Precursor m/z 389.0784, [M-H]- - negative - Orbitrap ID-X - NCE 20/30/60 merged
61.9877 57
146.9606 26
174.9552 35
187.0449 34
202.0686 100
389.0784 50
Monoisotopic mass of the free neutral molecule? 390.0872
Formula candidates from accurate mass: C14H20ClFN6S2 (-1.7 ppm), C18H18ClF3O4 (+2.8 ppm), C15H15F4N4O2P (-3.1 ppm), C19H19FN2O2S2 (-3.9 ppm); 98 CHNOPSFCl formulas within 5 ppm
Determine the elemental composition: C19H19FN2O2S2
Propose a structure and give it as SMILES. Cc1cccc(-c2nc(C)c(CCNS(=O)(=O)c3ccccc3F)s2)c1
